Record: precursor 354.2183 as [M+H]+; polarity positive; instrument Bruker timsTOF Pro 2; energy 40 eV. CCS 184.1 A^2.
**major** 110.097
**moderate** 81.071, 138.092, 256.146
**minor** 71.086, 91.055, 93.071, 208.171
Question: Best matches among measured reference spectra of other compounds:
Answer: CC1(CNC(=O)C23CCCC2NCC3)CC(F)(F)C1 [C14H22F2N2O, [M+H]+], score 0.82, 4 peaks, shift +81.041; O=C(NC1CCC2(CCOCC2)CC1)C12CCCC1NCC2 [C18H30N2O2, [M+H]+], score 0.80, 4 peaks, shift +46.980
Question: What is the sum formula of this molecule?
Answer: C21H27N3O2
Question: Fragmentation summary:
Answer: 256.146 C15H18N3O+, 138.092 C8H12NO+, 110.097 C7H12N+
Question: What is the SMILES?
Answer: c1(-c2ccccc2)noc(C23CCCC2CN(C(=O)C(CC)CC)C3)n1
